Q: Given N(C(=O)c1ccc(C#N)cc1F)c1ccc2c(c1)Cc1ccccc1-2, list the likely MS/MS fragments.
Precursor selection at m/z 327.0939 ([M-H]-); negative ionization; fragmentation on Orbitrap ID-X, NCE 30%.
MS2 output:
m/e = 100.0192,120.0254,155.0164,164.0155,206.0612,327.0938
Relative intensity = 6,100,22,3,48,3
ion = C7H2N-,C7H3FN-,-,-,C14H8NO-,C21H12FN2O-
